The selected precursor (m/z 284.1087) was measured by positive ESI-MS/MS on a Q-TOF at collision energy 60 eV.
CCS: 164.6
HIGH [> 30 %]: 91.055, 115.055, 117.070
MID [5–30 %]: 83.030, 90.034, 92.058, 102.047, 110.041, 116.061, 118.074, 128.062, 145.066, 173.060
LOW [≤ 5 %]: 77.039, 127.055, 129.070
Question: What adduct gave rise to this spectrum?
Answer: [M+H]+
Question: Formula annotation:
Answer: C17H14FNO2
Question: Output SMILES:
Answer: Cc1ccc2oc(C(=O)Nc3ccccc3F)c(C)c2c1
